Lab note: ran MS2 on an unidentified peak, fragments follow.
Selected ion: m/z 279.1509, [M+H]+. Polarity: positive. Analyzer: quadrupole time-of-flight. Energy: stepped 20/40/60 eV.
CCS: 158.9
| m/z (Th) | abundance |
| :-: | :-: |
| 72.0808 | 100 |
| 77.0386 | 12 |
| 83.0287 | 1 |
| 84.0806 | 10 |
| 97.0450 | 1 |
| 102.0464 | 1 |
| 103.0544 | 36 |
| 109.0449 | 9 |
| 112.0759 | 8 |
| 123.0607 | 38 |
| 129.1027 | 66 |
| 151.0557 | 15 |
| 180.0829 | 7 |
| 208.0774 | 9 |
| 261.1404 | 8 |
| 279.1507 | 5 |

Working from [M+H]+: M = 279.1509 - 1.0073 = 278.1436 Da.
Accurate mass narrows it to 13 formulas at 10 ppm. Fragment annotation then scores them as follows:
C15H19FN2O2 +2.0 ppm, 100%
C18H18N2O +6.1 ppm, 73%
C8H16F2N8O +7.6 ppm, 81%
Fragment-based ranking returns C15H19FN2O2; error = +2.0 ppm, RDBE = 7.
Explained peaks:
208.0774 C11H11FNO2+, loss of pyrrolidine (C4H9N)
151.0557 C9H8FO+, loss of C6H12N2O
129.1027 C6H13N2O+, loss of C9H7FO
123.0607 C8H8F+, loss of C7H12N2O2
109.0449 C7H6F+, loss of C8H14N2O2; fluorobenzyl
103.0544 C8H7+, loss of C7H13FN2O2
84.0806 C5H10N+, loss of C10H10FNO2
77.0386 C6H5+, loss of C9H15FN2O2; phenyl
72.0808 C4H10N+, loss of C11H10FNO2
Solution: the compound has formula C15H19FN2O2 and SMILES O=C(CCc1cccc(F)c1)NCC(=O)N1CCCC1.
